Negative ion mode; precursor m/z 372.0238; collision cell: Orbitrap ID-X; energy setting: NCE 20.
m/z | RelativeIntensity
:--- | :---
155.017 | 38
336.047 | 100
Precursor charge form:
[M+Cl]-
Write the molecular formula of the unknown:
C16H16ClNO3S
What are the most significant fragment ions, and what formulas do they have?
336.047 C16H15ClNO3S-, 155.017 C7H7O2S-
Neutral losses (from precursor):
ClH (hydrogen chloride) to 336.047
Write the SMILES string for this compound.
Cc1ccc(S(=O)(=O)CCC(=O)Nc2ccc(Cl)cc2)cc1
